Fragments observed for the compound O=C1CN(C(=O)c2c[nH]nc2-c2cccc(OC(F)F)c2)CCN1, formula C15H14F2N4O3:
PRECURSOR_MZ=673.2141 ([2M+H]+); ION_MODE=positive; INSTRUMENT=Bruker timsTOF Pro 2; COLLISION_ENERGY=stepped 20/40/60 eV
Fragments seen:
Tall [> 30 %]: m/z 337.111 [C15H15F2N4O3+]
Medium [5–30 %]: m/z 187.050 [C10H7N2O2+] 242.093 269.104 [C14H13N4O2+] 297.099 [C15H13N4O3+] 317.105 [C15H14FN4O3+]
Short [≤ 5 %]: m/z 309.116 [C14H15F2N4O2+]
